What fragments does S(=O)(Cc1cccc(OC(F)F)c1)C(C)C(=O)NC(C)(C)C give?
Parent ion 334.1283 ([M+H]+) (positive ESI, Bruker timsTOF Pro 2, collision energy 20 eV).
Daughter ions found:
157.0465   100% C8H7F2O+; 278.0663   90% C11H14F2NO3S+; 189.0187   18% C8H7F2OS+; 129.1153   15% C7H15NO+; 334.1301   13% C15H22F2NO3S+; 258.0606   8% C11H13FNO3S+; 210.0593   5%; 211.0455   5%; 128.1075   5% C7H14NO+; 261.0401   4% C11H11F2O3S+; 139.0221   4%; 238.0540   4% C11H12NO3S+; 107.0498   3%
